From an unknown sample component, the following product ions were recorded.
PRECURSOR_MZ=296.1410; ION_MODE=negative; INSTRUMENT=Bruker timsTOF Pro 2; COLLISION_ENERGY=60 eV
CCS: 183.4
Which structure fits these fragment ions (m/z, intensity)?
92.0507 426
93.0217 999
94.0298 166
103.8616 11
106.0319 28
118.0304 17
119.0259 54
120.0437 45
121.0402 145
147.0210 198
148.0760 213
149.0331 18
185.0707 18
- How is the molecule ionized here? [M-H]-
- What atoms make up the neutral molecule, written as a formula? C17H19N3O2
- Give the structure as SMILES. c1cnc(OC2CCC2)cc1CNC(=O)c1cncc(C)c1
